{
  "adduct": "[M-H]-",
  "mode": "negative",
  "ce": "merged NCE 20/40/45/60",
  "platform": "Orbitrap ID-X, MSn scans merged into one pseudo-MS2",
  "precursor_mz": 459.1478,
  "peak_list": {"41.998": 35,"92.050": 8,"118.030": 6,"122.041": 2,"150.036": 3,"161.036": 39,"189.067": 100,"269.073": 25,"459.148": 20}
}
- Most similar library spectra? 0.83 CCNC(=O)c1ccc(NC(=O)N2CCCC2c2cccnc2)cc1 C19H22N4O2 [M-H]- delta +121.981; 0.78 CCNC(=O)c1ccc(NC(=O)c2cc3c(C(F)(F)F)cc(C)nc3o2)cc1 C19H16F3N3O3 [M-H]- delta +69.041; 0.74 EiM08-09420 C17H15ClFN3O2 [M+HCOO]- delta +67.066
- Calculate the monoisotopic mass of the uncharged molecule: 460.1547
- Neutral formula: C25H21FN4O4
- Which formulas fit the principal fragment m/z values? 269.073 C15H10FN2O2-; 189.067 C10H9N2O2-; 161.036 C8H5N2O2-; 150.036 C8H5FNO-; 118.030 C7H4NO-; 92.050 C6H6N-; 41.998 CNO-
- Common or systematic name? 3-ethyl-N-(4-{[(4-fluorophenyl)methyl]carbamoyl}phenyl)-2,4-dioxo-1,2,3,4-tetrahydroquinazoline-7-carboxamide
- Structure, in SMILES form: CCn1c(=O)[nH]c2cc(C(=O)Nc3ccc(C(=O)NCc4ccc(F)cc4)cc3)ccc2c1=O
